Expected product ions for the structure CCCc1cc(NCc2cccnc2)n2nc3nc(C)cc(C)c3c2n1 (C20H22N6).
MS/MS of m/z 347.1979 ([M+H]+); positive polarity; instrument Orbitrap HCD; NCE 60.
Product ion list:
92.0493 15
93.0572 6
161.0947 10
186.0900 26
187.0977 21
200.1056 8
215.1291 23
226.1088 15
227.1165 100
240.1244 20
255.1478 10
347.1975 10
